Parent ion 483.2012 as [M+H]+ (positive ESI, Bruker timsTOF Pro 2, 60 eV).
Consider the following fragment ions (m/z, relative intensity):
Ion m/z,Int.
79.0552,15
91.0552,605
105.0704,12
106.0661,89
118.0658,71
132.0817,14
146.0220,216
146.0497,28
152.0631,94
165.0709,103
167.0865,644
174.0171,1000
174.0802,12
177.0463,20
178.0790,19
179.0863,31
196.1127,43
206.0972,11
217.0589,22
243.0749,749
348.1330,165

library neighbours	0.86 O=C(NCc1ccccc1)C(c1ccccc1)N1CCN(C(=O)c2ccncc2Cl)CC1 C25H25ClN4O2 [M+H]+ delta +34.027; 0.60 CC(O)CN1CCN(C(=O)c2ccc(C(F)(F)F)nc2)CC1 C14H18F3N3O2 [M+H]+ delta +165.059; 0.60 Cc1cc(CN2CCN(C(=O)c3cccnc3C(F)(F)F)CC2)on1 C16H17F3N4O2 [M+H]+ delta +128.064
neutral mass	482.1930
formula	C26H25F3N4O2
rdbe	15
smiles	O=C(NCc1ccccc1)C(c1ccccc1)N1CCN(C(=O)c2cccnc2C(F)(F)F)CC1
